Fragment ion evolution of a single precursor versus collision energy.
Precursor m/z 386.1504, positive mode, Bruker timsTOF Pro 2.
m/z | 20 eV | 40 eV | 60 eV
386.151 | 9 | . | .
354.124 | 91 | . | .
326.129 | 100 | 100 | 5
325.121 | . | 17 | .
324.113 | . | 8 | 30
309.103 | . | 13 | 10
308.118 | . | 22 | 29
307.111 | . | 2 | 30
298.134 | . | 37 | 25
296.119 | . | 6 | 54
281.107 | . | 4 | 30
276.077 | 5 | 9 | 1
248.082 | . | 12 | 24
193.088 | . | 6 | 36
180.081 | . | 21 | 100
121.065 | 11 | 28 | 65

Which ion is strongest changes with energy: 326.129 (C21H16N3O+) at the low end, 180.081 (C13H10N+) at the high end.
adduct	[M+H]+
formula	C23H19N3O3
smiles	COC(C(=O)Nc1ccccc1-c1nc2ccccc2[nH]c1=O)c1ccccc1
name	2-methoxy-N-[2-(3-oxo-3,4-dihydroquinoxalin-2-yl)phenyl]-2-phenylacetamide
